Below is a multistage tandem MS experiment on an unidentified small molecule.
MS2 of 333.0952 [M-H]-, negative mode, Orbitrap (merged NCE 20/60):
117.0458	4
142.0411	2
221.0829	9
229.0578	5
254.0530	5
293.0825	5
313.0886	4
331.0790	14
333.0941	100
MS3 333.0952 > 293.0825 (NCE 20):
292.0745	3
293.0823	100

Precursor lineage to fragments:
C19H11F2N4- -(F2H2)-> C19H9N4-
Formula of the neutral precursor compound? C19H12F2N4. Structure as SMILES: Fc1ccc(Nc2nc(-c3ccncc3)nc3ccccc23)cc1F.
